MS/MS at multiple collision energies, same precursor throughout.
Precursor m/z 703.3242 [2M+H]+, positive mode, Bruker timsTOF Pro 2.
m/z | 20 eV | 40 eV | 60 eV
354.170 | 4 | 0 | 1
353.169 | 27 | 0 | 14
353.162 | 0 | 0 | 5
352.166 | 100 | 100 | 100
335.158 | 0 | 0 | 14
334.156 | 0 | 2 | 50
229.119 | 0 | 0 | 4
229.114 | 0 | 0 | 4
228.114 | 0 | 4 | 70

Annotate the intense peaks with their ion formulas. 352.166 C20H22N3O3+, 334.156 C20H20N3O2+, 228.114 C13H14N3O+
Elemental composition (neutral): C20H21N3O3
Name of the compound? N-[3-(2,4,5-trimethylphenyl)-1H-pyrazol-5-yl]-4H,6H,7H-furo[3,4-c]pyran-1-carboxamide
Compound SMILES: Cc1cc(C)c(-c2cc(NC(=O)c3occ4c3CCOC4)[nH]n2)cc1C
